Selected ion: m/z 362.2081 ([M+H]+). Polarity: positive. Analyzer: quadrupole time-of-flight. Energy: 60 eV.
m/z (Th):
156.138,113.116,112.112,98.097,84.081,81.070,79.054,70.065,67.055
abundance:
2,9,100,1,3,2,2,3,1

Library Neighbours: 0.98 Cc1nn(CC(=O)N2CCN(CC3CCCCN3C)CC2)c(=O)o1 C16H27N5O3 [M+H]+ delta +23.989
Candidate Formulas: C19H27N3O4 (+1.8 ppm), C20H23N7 (-1.9 ppm), C18H30F2NO2P (+7.2 ppm), C17H26F3N3O2 (+8.6 ppm); 37 CHNOPSFCl formulas within 10 ppm
Formula: C19H27N3O4
Fragments: 112.112 C7H14N+
Groups: alcohol, methoxy, tertiary amine, benzene ring
Smiles: C(CO)C1CCCCCN1Cc1nc(-c2ccc(OC)cc2OC)no1
Name: 2-(1-{[3-(2,4-dimethoxyphenyl)-1,2,4-oxadiazol-5-yl]methyl}azepan-2-yl)ethan-1-ol
